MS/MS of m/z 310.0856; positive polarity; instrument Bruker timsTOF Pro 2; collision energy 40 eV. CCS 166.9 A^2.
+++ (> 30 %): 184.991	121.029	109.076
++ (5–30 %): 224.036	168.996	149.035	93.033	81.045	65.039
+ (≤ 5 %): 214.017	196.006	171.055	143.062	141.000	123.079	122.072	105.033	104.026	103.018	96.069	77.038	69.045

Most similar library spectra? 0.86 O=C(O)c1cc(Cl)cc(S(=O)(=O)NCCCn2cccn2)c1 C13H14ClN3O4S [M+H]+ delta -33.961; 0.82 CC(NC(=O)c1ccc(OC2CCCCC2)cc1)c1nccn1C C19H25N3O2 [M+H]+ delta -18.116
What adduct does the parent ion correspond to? [M+H]+
Formula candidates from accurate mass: C13H15N3O4S (0.0 ppm), C13H21ClFNS2 (-1.5 ppm), C9H19F3NO3PS (+2.5 ppm), C10H17Cl2N5O2 (+7.7 ppm); 58 CHNOPSFCl formulas within 10 ppm
Best-fit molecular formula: C13H15N3O4S
Marker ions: 105.033 = benzoyl
Structure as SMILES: O=C(O)c1cccc(S(=O)(=O)NCCCn2cccn2)c1
